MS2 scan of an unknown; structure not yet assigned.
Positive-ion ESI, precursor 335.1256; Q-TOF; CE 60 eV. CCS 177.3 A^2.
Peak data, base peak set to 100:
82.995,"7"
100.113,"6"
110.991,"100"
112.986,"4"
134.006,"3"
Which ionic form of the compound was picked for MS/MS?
[M+H]+
Mass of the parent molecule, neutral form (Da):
334.1174
What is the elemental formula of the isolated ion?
C17H23N2OS2+
Major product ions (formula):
110.991 C5H3OS+, 100.113 C6H14N+, 82.995 C4H3S+
Label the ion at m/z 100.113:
C6H14N+
Which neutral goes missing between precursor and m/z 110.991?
C12H20N2S
Which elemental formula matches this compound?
C17H22N2OS2
What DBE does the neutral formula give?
8
Identify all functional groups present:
amide; tertiary amine; piperidine; thiophene
Resolved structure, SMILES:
CC1CCN(C(CNC(=O)c2cccs2)c2cccs2)CC1
Name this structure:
N-[2-(4-methylpiperidin-1-yl)-2-(thiophen-2-yl)ethyl]thiophene-2-carboxamide
